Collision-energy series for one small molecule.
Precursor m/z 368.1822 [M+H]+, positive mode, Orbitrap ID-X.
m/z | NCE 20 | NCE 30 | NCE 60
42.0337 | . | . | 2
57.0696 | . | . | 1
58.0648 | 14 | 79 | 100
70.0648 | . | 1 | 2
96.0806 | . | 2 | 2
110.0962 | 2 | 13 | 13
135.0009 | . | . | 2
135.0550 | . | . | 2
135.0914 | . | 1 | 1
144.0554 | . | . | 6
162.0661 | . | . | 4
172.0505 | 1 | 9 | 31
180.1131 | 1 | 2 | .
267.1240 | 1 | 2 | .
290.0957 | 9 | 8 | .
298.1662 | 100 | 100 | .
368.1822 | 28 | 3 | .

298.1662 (C16H20N5O+) dominates at low energy and 58.0648 (C3H8N+) at high energy.
Question: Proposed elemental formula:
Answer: C18H21N7O2
Question: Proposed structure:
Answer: O=C(NCC1CCCN(Cc2ncon2)C1)c1cccc(-n2cncn2)c1
